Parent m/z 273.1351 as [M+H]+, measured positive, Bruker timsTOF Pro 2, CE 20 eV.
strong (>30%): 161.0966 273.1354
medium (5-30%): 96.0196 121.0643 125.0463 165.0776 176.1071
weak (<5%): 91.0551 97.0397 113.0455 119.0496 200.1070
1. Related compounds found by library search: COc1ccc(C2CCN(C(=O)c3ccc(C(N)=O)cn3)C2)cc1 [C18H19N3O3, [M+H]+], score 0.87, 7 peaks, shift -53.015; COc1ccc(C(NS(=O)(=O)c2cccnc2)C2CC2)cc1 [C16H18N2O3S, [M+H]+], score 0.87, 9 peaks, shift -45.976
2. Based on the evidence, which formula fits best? C14H16N4O2
3. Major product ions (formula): 176.1071 C11H14NO+; 165.0776 C7H9N4O+; 161.0966 C11H13O+; 125.0463 C4H5N4O+; 121.0643 C8H9O+; 119.0496 C8H7O+; 113.0455 C3H5N4O+; 96.0196 C3H2N3O+
4. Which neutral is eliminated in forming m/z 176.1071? C3H3N3O
5. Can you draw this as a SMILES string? C1C(c2ccc(OC)cc2)CCN1C(=O)c1cn[nH]n1
